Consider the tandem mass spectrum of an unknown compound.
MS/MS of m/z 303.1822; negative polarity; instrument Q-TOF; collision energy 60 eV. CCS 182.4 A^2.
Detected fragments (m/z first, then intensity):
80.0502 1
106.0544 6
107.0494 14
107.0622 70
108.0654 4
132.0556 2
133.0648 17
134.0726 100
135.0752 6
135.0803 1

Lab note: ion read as [M-H]-, so M = 303.1822 + 1.0073 = 304.1895 Da.
Accurate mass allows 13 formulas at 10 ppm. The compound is C16H24N4O2 (-1.5 ppm, 7 rings plus double bonds).
Assign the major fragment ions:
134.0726 C7H8N3-, loss of C9H15NO2
133.0648 C9H9O-, loss of C7H14N4O
107.0622 C6H7N2-, loss of C10H16N2O2
106.0544 C6H6N2-, loss of C10H17N2O2
Everything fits O=C(NCC1(O)CCCCCC1)Nc1cnc(C2CC2)nc1, a C16H24N4O2 molecule.
